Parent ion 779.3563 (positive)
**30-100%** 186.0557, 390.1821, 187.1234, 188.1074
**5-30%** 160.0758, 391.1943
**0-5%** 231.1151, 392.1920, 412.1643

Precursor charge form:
[2M+H]+
Composition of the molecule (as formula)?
C23H23N3O3
Which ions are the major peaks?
390.1821 C23H24N3O3+; 188.1074 C12H14NO+; 187.1234 C12H15N2+; 186.0557 C11H8NO2+; 160.0758 C10H10NO+
Annotation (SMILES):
Cn1cc(C(=O)NC(CN2CCCC2=O)c2ccccc2)c2ccccc2c1=O
So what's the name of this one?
2-methyl-1-oxo-N-[2-(2-oxopyrrolidin-1-yl)-1-phenylethyl]-1,2-dihydroisoquinoline-4-carboxamide
Which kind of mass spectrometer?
Bruker timsTOF Pro 2
CE:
40 eV
CCS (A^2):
274.9
